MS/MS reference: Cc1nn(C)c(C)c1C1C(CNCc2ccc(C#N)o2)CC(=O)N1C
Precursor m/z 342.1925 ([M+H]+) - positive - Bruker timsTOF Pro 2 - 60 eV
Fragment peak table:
big peaks [> 30 %]: 106.0288 [C6H4NO+],111.0917 [C6H11N2+],149.1072 [C9H13N2+],78.0339 [C5H4N+]. mid-size peaks [5–30 %]: 135.0923 [C8H11N2+],137.1071 [C8H13N2+],98.0600 [C5H8NO+],108.0807 [C7H10N+].
